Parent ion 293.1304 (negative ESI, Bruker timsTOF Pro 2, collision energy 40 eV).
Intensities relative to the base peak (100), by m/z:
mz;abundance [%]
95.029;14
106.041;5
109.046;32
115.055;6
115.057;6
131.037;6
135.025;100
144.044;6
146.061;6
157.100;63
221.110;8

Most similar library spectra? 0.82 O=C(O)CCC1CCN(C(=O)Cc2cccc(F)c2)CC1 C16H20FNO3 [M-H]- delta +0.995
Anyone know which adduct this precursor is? [M-H]-
Which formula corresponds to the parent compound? C15H19FN2O3
Q: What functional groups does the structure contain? carboxylic acid, amide, tertiary amine, benzene ring, piperazine, aryl fluoride
Structure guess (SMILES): O=C(O)CCN1CCN(C(=O)Cc2ccccc2F)CC1
What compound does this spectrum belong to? 3-{4-[2-(2-fluorophenyl)acetyl]piperazin-1-yl}propanoic acid
